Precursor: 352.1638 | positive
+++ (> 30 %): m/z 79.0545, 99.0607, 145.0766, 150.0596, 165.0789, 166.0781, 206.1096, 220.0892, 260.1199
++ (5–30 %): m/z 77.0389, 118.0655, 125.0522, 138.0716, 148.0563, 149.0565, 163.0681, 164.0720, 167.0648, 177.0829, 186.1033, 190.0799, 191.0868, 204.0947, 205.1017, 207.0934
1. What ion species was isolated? [M+H]+
2. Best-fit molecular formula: C18H20F3N3O
3. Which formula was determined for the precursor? C18H21F3N3O+
4. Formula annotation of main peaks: 260.1199 C14H15FN3O+; 191.0868 C12H12FO+; 99.0607 C6H8F+; 79.0545 C6H7+; 77.0389 C6H5+
5. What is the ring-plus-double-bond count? 9
6. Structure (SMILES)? Cc1cc(C)n(-c2ccc(NC(=O)C3CCC(F)(F)CC3)cc2F)n1
7. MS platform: Bruker timsTOF Pro 2
8. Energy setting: 60 eV
9. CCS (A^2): 191.2
